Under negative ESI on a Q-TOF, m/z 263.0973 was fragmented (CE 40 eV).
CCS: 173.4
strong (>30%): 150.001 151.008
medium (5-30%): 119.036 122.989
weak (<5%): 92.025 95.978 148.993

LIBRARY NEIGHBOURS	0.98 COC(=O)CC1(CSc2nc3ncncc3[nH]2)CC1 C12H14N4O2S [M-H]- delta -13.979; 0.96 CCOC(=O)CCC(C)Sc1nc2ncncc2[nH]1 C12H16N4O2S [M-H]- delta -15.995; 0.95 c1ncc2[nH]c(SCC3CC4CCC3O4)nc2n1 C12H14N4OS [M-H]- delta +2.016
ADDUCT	[M-H]-
FORMULA	C12H16N4OS
FRAGMENTS	151.008 C5H3N4S-; 148.993 C5HN4S-; 119.036 C5H3N4-
RDBE	7
SMILES	COC1CCCC(Sc2nc3ncncc3[nH]2)C1
